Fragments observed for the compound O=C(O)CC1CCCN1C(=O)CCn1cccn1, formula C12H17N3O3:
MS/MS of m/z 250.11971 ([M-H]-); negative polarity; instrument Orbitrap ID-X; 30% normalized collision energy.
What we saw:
- LESS ABUNDANT: 182.08177 [C9H12NO3-] / 206.12930 [C11H16N3O-]
- ABUNDANT: 67.02965 [C3H3N2-] / 128.07127 [C6H10NO2-] / 138.09183 [C8H12NO-]
